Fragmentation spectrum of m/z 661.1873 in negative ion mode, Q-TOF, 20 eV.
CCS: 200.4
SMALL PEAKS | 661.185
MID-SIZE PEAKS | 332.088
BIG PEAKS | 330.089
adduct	[2M-H]-
neutral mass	331.0975
formula	C18H18ClNO3
